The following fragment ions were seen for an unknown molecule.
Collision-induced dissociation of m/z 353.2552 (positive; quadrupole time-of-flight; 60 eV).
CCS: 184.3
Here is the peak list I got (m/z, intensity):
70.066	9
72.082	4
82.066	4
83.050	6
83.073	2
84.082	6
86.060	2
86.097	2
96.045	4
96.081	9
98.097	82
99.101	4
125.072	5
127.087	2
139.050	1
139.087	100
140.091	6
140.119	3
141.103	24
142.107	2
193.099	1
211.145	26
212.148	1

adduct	[M+H]+
formula	C18H32N4O3
smiles	CCN1CCCN(C(=O)NC2CCN(CC3CCOC3)CC2)CC1=O
